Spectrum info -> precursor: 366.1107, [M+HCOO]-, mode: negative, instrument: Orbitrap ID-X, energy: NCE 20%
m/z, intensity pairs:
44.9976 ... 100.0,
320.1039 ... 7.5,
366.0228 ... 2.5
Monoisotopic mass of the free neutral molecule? 321.1123
Annotated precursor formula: C14H19F3N3O3S-
Identify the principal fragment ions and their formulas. 320.1039 C13H17F3N3OS-
m/z 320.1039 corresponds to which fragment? C13H17F3N3OS-
Identify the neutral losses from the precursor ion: CH2O2 (formic acid from the adduct) to 320.1039
Based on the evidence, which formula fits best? C13H18F3N3OS
How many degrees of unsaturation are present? 5
Moieties: amide; pyrrolidine; thiazole; trifluoromethyl
Candidate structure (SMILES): CC(C)(C)NC(=O)C1CCN(c2nc(C(F)(F)F)cs2)C1
